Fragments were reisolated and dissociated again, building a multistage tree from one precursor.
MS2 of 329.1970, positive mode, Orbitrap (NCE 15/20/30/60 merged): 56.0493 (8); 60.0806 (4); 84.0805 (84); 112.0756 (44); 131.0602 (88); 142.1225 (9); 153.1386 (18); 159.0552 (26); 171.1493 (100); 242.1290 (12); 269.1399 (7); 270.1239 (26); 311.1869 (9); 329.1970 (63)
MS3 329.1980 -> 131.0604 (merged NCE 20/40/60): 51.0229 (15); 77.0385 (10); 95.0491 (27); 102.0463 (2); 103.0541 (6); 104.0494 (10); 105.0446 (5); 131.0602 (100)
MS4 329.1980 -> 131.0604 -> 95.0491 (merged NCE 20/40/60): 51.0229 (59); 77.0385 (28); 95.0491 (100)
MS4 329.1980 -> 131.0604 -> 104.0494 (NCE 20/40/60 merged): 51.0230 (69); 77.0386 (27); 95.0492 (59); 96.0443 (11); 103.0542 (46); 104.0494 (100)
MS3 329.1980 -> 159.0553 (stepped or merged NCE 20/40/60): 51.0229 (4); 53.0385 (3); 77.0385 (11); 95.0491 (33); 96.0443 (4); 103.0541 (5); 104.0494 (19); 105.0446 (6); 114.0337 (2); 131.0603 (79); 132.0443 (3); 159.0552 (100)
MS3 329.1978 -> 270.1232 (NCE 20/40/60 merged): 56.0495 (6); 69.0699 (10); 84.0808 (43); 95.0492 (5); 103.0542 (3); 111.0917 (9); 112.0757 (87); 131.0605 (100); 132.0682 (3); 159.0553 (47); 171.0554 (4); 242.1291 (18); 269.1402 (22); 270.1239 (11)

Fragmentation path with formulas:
C18H25N4O2+ -(C10H18N2O2)-> C8H7N2+ -(CHN)-> C7H6N+
C18H25N4O2+ -(C9H18N2O)-> C9H7N2O+
C18H25N4O2+ -(C3H9N)-> C15H16N3O2+
1. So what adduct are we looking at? [M+H]+
2. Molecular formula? C18H24N4O2
3. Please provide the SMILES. C(CC)NC(=O)C1CCCN(C(=O)Cc2ccc3cn[nH]c3c2)C1
